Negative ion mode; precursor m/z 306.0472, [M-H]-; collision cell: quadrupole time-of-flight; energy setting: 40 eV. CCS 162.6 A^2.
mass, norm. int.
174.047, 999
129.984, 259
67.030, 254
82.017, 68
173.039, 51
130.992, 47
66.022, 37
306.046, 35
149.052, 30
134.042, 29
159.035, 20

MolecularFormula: C12H10FN5O2S. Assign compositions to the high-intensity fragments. 174.047 C9H5FN3-; 130.992 C3H3N2O2S-; 67.030 C3H3N2-; 66.022 C3H2N2-. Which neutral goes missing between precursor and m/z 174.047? C3H4N2O2S. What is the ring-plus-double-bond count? 10. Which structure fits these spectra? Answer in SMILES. O=S(=O)(Nc1cc(F)ccc1-n1cccn1)c1cn[nH]c1.
